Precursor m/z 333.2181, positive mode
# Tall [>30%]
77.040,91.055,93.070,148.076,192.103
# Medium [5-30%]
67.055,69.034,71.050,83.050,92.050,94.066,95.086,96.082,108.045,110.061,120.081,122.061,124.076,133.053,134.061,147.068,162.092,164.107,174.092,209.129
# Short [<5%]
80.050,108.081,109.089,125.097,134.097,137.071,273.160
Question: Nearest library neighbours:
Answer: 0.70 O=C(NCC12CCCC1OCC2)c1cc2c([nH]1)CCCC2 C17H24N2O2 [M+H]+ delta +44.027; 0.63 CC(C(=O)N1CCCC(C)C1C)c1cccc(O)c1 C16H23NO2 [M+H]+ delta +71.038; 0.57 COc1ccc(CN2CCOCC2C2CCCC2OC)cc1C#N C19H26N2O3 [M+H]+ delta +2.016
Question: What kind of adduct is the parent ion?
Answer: [M+H]+
Question: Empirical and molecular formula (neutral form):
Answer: C19H28N2O3
Question: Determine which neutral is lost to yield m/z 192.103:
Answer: C8H15NO
Question: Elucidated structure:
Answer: COC1CC(NCc2ccncc2OCC2CCOC2)C12CCC2
Question: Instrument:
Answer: Bruker timsTOF Pro 2
Question: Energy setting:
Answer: 40 eV
Question: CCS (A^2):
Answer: 176.4
